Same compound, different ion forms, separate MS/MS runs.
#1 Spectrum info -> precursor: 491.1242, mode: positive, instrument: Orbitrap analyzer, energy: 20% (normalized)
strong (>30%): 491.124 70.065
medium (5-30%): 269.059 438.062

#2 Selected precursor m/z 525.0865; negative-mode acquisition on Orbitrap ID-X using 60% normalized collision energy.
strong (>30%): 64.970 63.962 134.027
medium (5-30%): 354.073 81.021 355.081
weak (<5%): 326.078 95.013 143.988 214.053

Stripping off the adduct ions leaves 490.1169 from 491.1242 as [M+H]+; 490.1171 from 525.0865 as [M+Cl]-.
Molecular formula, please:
C24H21F3N2O4S
Interpreted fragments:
from the [M+H]+ precursor, 438.062 C23H14F2NO4S+; 269.059 C11H13N2O4S+; 70.065 C4H8N+
What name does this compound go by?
TBOPP
What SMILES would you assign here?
O=C(Cn1cc(S(=O)(=O)N2CCCC2)ccc1=O)c1ccc(-c2cccc(C(F)(F)F)c2)cc1
